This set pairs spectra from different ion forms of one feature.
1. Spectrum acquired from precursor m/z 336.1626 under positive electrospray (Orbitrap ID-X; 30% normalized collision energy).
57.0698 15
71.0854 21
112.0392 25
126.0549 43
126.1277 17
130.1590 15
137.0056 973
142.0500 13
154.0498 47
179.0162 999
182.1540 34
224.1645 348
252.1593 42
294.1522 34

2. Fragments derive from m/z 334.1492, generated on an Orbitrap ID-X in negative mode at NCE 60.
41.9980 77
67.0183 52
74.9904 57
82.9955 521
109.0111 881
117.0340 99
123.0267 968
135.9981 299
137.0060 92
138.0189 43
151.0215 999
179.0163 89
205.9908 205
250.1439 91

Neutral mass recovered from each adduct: 335.1553 from 336.1626 as [M+H]+; 335.1565 from 334.1492 as [M-H]-.
1. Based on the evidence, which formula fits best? C18H25NO3S
2. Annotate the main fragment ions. from the [M-H]- precursor, 151.0215 C8H7OS-; 135.9981 C7H4OS-; 123.0267 C7H7S-; 109.0111 C6H5S-; 82.9955 C4H3S-
3. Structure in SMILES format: CCCCC(CC)CN1C(=O)C(O)=C(C(C)=O)C1c1cccs1
